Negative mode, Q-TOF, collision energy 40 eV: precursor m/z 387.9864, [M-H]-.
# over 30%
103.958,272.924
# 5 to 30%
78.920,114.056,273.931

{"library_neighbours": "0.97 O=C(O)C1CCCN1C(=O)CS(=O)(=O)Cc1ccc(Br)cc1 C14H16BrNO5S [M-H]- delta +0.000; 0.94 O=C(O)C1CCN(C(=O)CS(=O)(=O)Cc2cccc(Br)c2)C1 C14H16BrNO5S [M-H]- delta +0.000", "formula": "C14H16BrNO5S", "fragments": "272.924 C9H6BrO3S-; 114.056 C5H8NO2-; 103.958 C2O3S-; 78.920 Br-", "smiles": "O=C(O)C1CCCN1C(=O)CS(=O)(=O)Cc1cccc(Br)c1"}
